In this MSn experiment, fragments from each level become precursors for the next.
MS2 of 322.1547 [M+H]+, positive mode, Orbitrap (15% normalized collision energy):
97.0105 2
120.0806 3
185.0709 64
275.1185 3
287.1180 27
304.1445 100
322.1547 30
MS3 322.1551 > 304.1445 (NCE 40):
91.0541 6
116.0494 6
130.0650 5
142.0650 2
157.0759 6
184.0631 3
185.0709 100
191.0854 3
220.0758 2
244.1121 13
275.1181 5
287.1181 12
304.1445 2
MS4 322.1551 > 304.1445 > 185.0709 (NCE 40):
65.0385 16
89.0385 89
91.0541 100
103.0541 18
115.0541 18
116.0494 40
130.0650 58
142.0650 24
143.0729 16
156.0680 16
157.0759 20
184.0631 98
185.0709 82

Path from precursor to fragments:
C19H20N3O2+ -(H2O)-> C19H18N3O+ -(C8H9N)-> C11H9N2O+
{"formula": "C19H19N3O2", "smiles": "OC(CNCc1cccc(Oc2ncccn2)c1)c1ccccc1"}
